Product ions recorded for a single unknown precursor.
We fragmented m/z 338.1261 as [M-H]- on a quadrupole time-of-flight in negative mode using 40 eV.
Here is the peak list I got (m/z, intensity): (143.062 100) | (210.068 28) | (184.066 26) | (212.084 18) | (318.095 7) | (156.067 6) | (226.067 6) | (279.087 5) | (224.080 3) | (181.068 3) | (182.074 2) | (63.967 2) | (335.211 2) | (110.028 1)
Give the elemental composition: C17H17N5O3. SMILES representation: Cc1noc(C2COCCN2C(=O)c2cc(-c3ccccc3)[nH]n2)n1.
